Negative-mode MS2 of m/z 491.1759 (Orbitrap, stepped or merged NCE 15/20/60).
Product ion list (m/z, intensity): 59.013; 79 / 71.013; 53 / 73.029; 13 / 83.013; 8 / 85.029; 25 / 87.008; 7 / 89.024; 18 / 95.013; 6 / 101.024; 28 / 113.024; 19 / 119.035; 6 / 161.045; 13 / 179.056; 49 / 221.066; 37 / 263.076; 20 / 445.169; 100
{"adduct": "[M+HCOO]-", "precursor_ion": "C21H31O13-", "formula": "C20H30O11", "groups": "alcohol, glycoside, benzene ring", "smiles": "OCC1OC(OC2C(OCCc3ccccc3)OC(CO)C(O)C2O)C(O)C(O)C1O", "name": "Phenethyl sophoroside"}
